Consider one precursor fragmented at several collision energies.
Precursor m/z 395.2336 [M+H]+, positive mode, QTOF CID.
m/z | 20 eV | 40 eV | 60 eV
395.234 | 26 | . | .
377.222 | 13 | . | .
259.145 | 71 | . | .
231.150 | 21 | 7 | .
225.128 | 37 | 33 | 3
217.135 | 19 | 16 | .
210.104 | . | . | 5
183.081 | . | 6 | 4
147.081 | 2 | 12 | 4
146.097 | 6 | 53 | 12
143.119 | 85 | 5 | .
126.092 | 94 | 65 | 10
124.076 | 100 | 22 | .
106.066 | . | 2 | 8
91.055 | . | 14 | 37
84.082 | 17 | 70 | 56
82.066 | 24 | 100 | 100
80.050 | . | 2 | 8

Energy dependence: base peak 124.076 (C7H10NO+) at low CE -> 82.066 (C5H8N+) at high CE.
- What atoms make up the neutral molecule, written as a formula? C24H30N2O3
- Annotated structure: O=C(C)N1CCC(NC(=O)C(Oc2cccc(C(C)C)c2)c2ccccc2)CC1
